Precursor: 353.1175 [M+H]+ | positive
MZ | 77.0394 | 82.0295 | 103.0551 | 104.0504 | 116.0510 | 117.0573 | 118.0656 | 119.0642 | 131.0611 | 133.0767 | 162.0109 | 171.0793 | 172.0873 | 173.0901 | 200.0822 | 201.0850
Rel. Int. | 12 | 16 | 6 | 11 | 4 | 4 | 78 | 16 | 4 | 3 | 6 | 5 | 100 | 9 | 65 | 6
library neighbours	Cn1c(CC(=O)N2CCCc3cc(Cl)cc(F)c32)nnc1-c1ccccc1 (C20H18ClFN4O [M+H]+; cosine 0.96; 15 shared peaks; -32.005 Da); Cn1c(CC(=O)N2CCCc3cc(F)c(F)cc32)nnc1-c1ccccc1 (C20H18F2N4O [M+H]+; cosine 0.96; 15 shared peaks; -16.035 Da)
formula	C19H17ClN4O
fragments	200.0822 C11H10N3O+; 172.0873 C10H10N3+; 118.0656 C8H8N+; 82.0295 C4H4NO+; 77.0394 C6H5+
diagnostic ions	77.0394 = phenyl
rdbe	13
smiles	Cn1c(CC(=O)N2CCc3ccc(Cl)cc32)nnc1-c1ccccc1
name	1-(6-chloro-2,3-dihydro-1H-indol-1-yl)-2-(4-methyl-5-phenyl-4H-1,2,4-triazol-3-yl)ethan-1-one
instrument	Bruker timsTOF Pro 2
collision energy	60 eV
ccs	190.5
